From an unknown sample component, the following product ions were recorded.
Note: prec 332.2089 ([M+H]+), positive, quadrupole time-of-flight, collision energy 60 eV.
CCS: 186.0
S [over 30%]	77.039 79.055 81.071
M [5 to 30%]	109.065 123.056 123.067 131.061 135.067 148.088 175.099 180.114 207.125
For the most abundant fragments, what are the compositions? 180.114 C9H14N3O+, 135.067 C6H7N4+, 81.071 C6H9+, 79.055 C6H7+, 77.039 C6H5+. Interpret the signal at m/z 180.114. C9H14N3O+. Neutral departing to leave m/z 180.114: C8H12N2O. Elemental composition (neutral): C17H25N5O2. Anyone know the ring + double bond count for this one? 8. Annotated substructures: amide; methoxy; aniline nitrogen; pyrrolidine; pyrimidine. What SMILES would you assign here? COC1CC(CNC(=O)C(C)=C2CCC2)N(c2cc(N)ncn2)C1.
